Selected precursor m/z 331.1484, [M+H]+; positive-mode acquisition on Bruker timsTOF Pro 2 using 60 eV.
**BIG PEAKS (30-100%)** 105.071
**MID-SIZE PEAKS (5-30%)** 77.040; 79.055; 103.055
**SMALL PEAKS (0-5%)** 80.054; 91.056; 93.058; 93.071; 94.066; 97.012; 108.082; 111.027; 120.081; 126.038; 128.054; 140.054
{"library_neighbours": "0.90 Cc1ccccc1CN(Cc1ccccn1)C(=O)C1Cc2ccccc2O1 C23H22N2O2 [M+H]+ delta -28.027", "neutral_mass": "330.1402", "candidate_formulas": "C18H22N2O2S (+2.8 ppm), C8H20F2N8O2S (+4.0 ppm), C12H25Cl2FN4O (+6.6 ppm), C12H27O8P (-9.8 ppm); 59 CHNOPSFCl formulas within 10 ppm", "formula": "C18H22N2O2S", "diagnostic_ions": "91.056 = benzyl/tropylium; 77.040 = phenyl", "smiles": "CC(NC(=O)CSCc1noc2c1CCCC2)c1ccccc1"}
